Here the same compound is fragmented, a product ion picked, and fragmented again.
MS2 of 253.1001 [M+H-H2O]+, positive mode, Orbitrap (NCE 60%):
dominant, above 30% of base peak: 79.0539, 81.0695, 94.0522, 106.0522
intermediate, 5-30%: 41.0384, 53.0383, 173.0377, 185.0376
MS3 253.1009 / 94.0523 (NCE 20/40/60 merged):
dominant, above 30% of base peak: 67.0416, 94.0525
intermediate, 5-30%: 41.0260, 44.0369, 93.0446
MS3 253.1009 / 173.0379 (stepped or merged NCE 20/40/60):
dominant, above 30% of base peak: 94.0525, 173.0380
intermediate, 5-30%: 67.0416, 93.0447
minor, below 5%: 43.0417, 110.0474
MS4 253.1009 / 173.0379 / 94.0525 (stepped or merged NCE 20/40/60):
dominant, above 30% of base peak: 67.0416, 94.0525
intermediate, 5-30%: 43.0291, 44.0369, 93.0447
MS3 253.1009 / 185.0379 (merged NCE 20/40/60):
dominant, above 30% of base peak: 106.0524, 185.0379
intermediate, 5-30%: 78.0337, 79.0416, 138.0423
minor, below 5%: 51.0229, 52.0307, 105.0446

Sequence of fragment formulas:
C12H17N2O2S+, minus C7H11O2S gives C5H6N2+
C12H17N2O2S+, minus C6H8 gives C6H9N2O2S+, minus CH3O2S gives C5H6N2+
C12H17N2O2S+, minus C5H8 gives C7H9N2O2S+
What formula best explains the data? C12H18N2O3S. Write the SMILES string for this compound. CS(=O)(=O)c1ccc(NCC2(O)CCCC2)nc1.
